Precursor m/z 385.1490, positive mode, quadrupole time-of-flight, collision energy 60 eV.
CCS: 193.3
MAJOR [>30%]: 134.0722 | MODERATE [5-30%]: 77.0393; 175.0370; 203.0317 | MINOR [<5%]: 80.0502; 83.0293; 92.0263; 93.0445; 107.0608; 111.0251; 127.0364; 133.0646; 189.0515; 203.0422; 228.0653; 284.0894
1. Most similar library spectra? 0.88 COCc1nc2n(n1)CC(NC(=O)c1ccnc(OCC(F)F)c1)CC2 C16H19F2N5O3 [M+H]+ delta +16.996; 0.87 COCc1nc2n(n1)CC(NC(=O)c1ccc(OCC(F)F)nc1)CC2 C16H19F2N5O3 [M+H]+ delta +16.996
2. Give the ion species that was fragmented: [M+H]+
3. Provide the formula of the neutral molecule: C17H19F3N4O3
4. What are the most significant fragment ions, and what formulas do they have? 203.0317 C9H6F3O2+; 175.0370 C8H6F3O+; 93.0445 C5H5N2+
5. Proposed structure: COCc1nc2n(n1)CC(NC(=O)c1cccc(OCC(F)(F)F)c1)CC2
6. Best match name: N-[2-(methoxymethyl)-5H,6H,7H,8H-[1,2,4]triazolo[1,5-a]pyridin-6-yl]-3-(2,2,2-trifluoroethoxy)benzamide
